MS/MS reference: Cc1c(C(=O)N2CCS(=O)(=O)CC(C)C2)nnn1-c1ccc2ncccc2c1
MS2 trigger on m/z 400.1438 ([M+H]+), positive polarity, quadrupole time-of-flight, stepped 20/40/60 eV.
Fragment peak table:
+++ (> 30 %) | 171.056 / 211.087 / 400.145
++ (5–30 %) | 169.076 / 181.076 / 183.091 / 209.071 / 372.138
CCS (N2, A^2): 204.2
